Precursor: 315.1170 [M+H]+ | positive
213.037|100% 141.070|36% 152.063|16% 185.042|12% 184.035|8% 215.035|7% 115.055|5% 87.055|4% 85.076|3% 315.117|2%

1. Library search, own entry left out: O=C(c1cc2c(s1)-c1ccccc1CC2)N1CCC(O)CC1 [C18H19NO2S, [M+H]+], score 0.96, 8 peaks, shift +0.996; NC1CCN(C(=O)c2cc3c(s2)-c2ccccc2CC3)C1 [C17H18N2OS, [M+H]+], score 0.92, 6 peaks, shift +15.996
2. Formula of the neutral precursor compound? C17H18N2O2S
3. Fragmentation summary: 213.037 C13H9OS+, 185.042 C12H9S+, 184.035 C12H8S+, 87.055 C3H7N2O+, 85.076 C4H9N2+
4. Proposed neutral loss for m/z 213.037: C4H10N2O
5. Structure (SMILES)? CC(=O)NCCNC(=O)c1cc2c(s1)-c1ccccc1CC2
6. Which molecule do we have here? N-[2-({4H,5H-naphtho[1,2-b]thiophen-2-yl}formamido)ethyl]acetamide
7. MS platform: Bruker timsTOF Pro 2
8. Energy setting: stepped 20/40/60 eV
9. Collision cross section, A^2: 176.4
